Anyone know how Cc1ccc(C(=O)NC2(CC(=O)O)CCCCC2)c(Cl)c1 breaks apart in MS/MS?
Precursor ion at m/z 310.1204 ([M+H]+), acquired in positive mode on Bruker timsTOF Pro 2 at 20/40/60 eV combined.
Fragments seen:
small peaks [0-5%]:
79.0547,91.0547,98.0970,99.0002,310.1209
mid-size peaks [5-30%]:
81.0702,89.0391,95.0862,123.0812,125.0160,127.0318,250.0999,292.1111
big peaks [30-100%]:
153.0112,170.0376
Ion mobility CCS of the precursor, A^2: 168.6
